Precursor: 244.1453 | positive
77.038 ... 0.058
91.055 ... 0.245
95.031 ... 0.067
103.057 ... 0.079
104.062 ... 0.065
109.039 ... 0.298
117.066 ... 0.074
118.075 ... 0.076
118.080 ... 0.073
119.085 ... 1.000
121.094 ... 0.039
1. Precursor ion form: [M+H]+
2. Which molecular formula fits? C14H17N3O
3. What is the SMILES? Cc1ccc(CNC(=O)c2cc(C)n[nH]2)c(C)c1
4. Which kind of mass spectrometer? Bruker timsTOF Pro 2
5. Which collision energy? 40 eV
6. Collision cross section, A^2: 158.5
